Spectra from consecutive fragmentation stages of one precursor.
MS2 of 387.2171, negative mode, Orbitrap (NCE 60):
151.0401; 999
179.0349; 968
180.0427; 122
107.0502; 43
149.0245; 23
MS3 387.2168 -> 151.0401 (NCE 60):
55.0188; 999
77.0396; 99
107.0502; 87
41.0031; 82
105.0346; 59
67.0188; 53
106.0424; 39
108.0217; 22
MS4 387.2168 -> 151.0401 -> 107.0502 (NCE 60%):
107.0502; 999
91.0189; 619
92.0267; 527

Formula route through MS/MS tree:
C23H31O5- -(C15H24O2)-> C8H7O3- -(CO2)-> C7H7O-
Which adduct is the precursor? [M-H]-
Give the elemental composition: C23H32O5
Output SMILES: CC1CCC2C(=CCC(O)C2(C)C)C1(C)Cc1c(O)cc(CO)c(C=O)c1O
Name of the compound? Myrothecisin D
